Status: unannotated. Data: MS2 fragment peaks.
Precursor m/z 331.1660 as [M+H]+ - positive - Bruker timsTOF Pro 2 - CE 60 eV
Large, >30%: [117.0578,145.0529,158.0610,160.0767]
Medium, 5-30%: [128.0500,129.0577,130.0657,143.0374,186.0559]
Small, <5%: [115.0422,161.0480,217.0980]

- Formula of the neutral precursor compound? C18H22N2O4
- Identity: N-[(4-hydroxyoxan-4-yl)methyl]-3-methoxy-N-methylquinoline-4-carboxamide
- Write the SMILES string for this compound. COc1cnc2ccccc2c1C(=O)N(C)CC1(O)CCOCC1
